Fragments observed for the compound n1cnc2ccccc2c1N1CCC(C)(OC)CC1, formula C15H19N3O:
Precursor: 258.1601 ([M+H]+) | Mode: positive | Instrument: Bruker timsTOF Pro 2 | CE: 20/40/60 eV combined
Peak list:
104.050, 0.04; 129.045, 0.03; 130.052, 0.03; 131.061, 0.15; 157.064, 0.09; 158.072, 0.56; 161.072, 0.03; 226.135, 0.04; 258.161, 1.00
CCS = 159.3
